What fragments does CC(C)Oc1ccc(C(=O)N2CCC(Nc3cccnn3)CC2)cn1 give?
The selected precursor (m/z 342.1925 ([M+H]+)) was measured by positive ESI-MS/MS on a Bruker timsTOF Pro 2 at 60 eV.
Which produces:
INTENSE (>30%) | 94.0298 [C5H4NO+] 122.0246 [C6H4NO2+]
MODERATE (5-30%) | 84.0821 [C5H10N+] 96.0566 [C4H6N3+]
CCS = 187.9
